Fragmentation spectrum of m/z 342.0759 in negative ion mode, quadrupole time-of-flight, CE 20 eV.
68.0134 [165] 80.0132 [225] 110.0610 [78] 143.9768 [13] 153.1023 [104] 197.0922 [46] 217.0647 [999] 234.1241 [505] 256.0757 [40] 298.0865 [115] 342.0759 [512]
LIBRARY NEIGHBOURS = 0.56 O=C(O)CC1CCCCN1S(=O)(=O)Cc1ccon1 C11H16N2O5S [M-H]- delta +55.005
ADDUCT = [M-H]-
CANDIDATE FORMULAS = C13H17N3O6S (-1.8 ppm), C21H13NO4 (-3.7 ppm), C10H18ClF4NO5 (+6.5 ppm), C11H14FN7O3S (-9.1 ppm); 86 CHNOPSFCl formulas within 10 ppm
FORMULA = C13H17N3O6S
SMILES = O=C(O)C1(C(=O)N2CCN(S(=O)(=O)Cc3ccon3)CC2)CC1
